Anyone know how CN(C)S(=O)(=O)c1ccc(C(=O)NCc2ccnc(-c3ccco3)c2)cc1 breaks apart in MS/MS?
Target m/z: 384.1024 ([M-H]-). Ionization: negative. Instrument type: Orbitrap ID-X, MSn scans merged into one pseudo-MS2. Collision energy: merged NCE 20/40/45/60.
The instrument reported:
# m/z,相対強度
384.102,100.0
276.090,4.0
199.051,15.7
184.043,2.3
144.045,13.8
141.001,38.6
139.994,21.4
116.051,3.5
108.012,26.7
93.035,6.6
64.970,12.4
63.962,43.3
41.003,10.0
